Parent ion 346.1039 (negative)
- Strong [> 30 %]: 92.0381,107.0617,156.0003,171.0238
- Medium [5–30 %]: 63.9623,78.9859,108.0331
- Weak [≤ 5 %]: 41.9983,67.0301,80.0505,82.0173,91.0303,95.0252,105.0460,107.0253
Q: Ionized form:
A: [M-H]-
Q: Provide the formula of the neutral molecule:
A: C14H19F2N3O3S
Q: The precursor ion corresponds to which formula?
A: C14H18F2N3O3S-
Q: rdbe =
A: 6
Q: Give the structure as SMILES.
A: O=S(C)(=O)c1ccnc(NC(=O)NCCC2CCC(F)(F)C2)c1
Q: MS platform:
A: Orbitrap ID-X
Q: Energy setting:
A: NCE 60
